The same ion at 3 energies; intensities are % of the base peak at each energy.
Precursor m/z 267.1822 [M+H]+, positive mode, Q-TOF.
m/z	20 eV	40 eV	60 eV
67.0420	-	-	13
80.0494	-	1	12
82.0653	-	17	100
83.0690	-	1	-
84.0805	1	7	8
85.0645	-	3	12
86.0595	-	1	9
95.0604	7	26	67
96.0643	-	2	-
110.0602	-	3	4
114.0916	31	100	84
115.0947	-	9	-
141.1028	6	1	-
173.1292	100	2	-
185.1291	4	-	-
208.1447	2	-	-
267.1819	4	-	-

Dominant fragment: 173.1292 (C8H17N2O2+) at low energy, 82.0653 (C5H8N+) at high energy.
formula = C13H22N4O2
smiles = CNC(=O)C1(COC)CCCN1Cc1nc(C)c[nH]1
